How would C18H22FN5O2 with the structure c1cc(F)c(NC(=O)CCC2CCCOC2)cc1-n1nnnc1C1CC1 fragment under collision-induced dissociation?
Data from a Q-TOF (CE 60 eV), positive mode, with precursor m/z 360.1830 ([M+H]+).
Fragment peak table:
77.0391 166
79.0547 198
90.0344 137
97.0657 670
98.0406 780
105.0452 176
110.0406 350
123.0359 213
125.0516 788
145.0764 170
151.0549 999
163.0674 655
164.0641 470
172.0875 354
175.0648 244
176.0682 226
177.0734 461
189.0707 235
190.0783 843
192.0938 640
